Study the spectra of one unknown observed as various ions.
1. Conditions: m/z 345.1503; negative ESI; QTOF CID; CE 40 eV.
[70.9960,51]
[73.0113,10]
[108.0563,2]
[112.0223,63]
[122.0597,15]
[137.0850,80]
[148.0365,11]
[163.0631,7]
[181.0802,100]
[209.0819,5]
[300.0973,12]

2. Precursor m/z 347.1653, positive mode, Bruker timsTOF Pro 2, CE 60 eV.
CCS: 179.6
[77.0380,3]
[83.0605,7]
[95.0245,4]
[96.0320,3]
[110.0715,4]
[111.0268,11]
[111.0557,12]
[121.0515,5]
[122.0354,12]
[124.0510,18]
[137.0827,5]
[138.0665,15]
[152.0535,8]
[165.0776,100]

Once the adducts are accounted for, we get 346.1576 from 345.1503 as [M-H]-, 346.1580 from 347.1653 as [M+H]+.
formula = C16H22N6OS
fragments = from the [M+H]+ precursor, 165.0776 C7H9N4O+; 124.0510 C5H6N3O+; 122.0354 C5H4N3O+; 111.0557 C5H7N2O+; 111.0268 C6H7S+
smiles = Cc1nc2c(s1)C(N(C)C(=O)Nc1cncnc1N(C)C)CCC2
name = 1-[4-(dimethylamino)pyrimidin-5-yl]-3-methyl-3-(2-methyl-4,5,6,7-tetrahydro-1,3-benzothiazol-7-yl)urea
